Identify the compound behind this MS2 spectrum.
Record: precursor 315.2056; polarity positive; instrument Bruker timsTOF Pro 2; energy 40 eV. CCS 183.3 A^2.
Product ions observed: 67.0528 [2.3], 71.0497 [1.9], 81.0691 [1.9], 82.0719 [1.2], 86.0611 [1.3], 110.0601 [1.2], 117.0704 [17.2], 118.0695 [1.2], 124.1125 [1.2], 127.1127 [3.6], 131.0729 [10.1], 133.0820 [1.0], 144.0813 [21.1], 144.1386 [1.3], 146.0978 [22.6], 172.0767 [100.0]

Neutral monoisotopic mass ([M+H]+): 315.2056 - 1.0073 = 314.1983 Da
Accurate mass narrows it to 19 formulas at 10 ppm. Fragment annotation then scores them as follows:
C9H24F2N8O2 -2.2 ppm, 81%
C19H26N2O2 -3.5 ppm, 97%
C10H28FN6O2P -3.9 ppm, 58%
C15H22N8 +5.0 ppm, 93%
m/z 127.1127: C8H15O+ (C19H26N2O2); unassigned (C15H22N8).
The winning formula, C19H26N2O2, shows a -3.5 ppm deviation and RDBE 8.
Working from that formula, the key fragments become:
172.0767 C11H10NO+, loss of C8H17NO
146.0978 C10H12N+, loss of C9H15NO2
144.0813 C10H10N+, loss of C9H17NO2
131.0729 C9H9N+, loss of C10H18NO2
127.1127 C8H15O+, loss of C11H12N2O
Substructures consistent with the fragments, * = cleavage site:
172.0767 *C(=O)c1cc2c(C)c(C)ccc2[nH]1
146.0978 *c1cc2c(C)c(C)ccc2[nH]1
144.0813 *c1cc2c(C)c(C)ccc2[nH]1
127.1127 *CCCC1CCCCO1
The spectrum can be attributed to 4,5-dimethyl-N-[3-(oxan-2-yl)propyl]-1H-indole-2-carboxamide, C19H26N2O2, Cc1ccc2[nH]c(C(=O)NCCCC3CCCCO3)cc2c1C.
